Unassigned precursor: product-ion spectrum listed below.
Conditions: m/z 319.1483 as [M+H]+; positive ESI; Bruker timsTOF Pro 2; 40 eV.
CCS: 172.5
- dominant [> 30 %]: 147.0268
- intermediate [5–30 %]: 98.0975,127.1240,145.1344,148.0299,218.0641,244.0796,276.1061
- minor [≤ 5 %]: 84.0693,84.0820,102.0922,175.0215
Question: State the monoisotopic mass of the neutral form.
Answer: 318.1402
Question: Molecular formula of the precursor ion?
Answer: C17H23N2O2S+
Question: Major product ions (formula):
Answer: 276.1061 C15H18NO2S+; 244.0796 C14H14NOS+; 218.0641 C12H12NOS+; 147.0268 C9H7S+; 145.1344 C7H17N2O+; 127.1240 C7H15N2+; 98.0975 C6H12N+; 84.0820 C5H10N+
Question: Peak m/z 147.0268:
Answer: C9H7S+
Question: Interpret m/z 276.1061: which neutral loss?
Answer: C2H5N
Question: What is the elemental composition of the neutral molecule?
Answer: C17H22N2O2S
Question: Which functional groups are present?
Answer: amide; alcohol; tertiary amine; benzene ring; piperazine; thiophene
Question: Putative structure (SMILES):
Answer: CC(O)CN1CCN(C(=O)Cc2csc3ccccc23)CC1
